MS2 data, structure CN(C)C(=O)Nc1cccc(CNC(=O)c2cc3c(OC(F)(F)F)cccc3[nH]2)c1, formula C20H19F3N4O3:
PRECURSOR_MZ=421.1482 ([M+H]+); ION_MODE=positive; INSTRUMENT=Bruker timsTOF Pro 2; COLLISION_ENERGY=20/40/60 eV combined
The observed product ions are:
big peaks at m/z 132.0450, 177.1031.
mid-size peaks at m/z 220.1088, 228.0275 [C10H5F3NO2+], 359.0638 [C18H10F3N2O3+], 378.1423, 421.1486 [C20H20F3N4O3+].
small peaks at m/z 108.0811 [C7H10N+], 120.0813, 134.0598 [C8H8NO+], 173.0214, 404.1223 [C20H17F3N3O3+].
